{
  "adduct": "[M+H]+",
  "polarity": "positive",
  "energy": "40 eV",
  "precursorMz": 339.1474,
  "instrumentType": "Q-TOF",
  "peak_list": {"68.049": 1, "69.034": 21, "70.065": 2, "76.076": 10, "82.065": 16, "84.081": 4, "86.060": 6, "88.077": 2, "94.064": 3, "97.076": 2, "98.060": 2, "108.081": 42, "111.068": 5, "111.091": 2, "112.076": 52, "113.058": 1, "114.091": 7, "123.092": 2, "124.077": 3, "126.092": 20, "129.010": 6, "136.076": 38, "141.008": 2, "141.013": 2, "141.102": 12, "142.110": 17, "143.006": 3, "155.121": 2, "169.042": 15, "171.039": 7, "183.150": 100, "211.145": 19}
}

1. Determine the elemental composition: C17H23ClN2O3
2. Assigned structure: CN1CCOC2CN(C(=O)C(C)(C)Oc3ccc(Cl)cc3)CC21
